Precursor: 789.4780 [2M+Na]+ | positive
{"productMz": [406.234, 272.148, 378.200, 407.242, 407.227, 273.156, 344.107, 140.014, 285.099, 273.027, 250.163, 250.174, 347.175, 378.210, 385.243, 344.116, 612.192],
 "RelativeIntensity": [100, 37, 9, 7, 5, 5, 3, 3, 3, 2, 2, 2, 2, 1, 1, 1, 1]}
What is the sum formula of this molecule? C20H29N7O. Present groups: amide; secondary amine; pyrrolidine; pyrazole; pyrimidine. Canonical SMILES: CNC(=O)c1nc(C)c(C)c(N2CCC(NCc3cc(C4CCC4)[nH]n3)C2)n1. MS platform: Bruker timsTOF Pro 2. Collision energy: 60 eV. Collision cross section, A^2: 273.6.
